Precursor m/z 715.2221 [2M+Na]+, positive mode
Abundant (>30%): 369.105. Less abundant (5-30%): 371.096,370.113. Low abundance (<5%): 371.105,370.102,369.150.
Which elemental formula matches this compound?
C15H20F2N2O3S
Instrument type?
Bruker timsTOF Pro 2
Energy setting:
stepped 20/40/60 eV
Collision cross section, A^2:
242.0
